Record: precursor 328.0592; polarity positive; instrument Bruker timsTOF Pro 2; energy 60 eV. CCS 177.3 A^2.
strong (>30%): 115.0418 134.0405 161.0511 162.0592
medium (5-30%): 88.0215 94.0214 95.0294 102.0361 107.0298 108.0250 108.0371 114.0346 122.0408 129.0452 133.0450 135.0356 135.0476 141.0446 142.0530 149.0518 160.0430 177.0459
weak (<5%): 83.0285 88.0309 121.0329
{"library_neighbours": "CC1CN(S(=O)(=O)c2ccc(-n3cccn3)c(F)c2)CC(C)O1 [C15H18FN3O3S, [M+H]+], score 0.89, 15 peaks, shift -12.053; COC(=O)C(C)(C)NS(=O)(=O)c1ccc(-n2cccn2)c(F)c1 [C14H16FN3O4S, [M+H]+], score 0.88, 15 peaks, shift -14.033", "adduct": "[M+H]+", "candidate_formulas": "C13H14FN3O2S2 (+2.4 ppm), C10H13ClF3N5S (-4.0 ppm), C7H16F3N3O4S2 (-4.6 ppm); 87 CHNOPSFCl formulas within 10 ppm", "formula": "C13H14FN3O2S2", "smiles": "O=S(=O)(c1ccc(-n2cccn2)c(F)c1)N1CCSCC1"}
